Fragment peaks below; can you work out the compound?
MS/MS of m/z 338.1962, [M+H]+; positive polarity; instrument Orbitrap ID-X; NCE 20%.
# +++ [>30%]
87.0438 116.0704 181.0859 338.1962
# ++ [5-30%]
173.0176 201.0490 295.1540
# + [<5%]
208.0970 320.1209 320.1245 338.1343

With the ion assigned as [M+H]+, the free molecule has mass 338.1962 - 1.0073 = 337.1889.
13 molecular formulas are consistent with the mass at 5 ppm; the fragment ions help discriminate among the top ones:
C18H27NO5 0.0 ppm, 88%
C16H29F2NO2S +0.6 ppm, 88%
C11H27N7O3S -2.0 ppm, 72%
Tied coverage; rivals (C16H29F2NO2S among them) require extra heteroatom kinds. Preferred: C18H27NO5, 0.0 ppm, RDBE 6.
Annotated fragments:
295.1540 C16H23O5+, loss of C2H5N
208.0970 C11H14NO3+, loss of C7H14O2
181.0859 C10H13O3+, loss of C8H15NO2
116.0704 C5H10NO2+, loss of C13H18O3
87.0438 C4H7O2+, loss of C14H21NO3
Fragment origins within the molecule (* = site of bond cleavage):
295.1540 *C(c1cc(OC)c(OC)c(OC)c1)C(C)(C)C1(*)OCCO1
208.0970 *CNC(*)c1cc(OC)c(OC)c(OC)c1
181.0859 *C(*)c1cc(OC)c(OC)c(OC)c1
116.0704 *NCCC1(*)OCCO1
Record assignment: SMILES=COc1cc(C2NCCC3(OCCO3)C2(C)C)cc(OC)c1OC; formula=C18H27NO5
A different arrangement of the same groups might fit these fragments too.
